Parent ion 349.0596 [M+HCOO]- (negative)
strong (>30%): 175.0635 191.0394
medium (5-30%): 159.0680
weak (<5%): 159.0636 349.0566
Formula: C11H11F3N4OS
Fragments: 191.0394 C8H7N4S-, 159.0680 C8H7N4-
Smiles: Cn1c(SCC(O)C(F)(F)F)nnc1-c1cccnc1
Name: 1,1,1-trifluoro-3-{[4-methyl-5-(pyridin-3-yl)-4H-1,2,4-triazol-3-yl]sulfanyl}propan-2-ol
Instrument: Bruker timsTOF Pro 2
Collision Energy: stepped 20/40/60 eV
Ccs: 167.2
